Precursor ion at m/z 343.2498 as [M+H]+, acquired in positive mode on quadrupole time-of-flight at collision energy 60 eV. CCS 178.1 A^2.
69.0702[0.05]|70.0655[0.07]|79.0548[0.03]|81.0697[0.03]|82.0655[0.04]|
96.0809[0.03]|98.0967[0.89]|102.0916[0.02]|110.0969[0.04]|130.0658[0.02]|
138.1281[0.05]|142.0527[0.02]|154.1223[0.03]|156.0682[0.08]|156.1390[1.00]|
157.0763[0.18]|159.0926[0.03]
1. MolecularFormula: C20H30N4O
2. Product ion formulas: 157.0763 C10H9N2+; 156.1390 C9H18NO+; 98.0967 C6H12N+
3. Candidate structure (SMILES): Cc1nc2ccccc2nc1CN(C)CC1CCN(CC(C)O)CC1
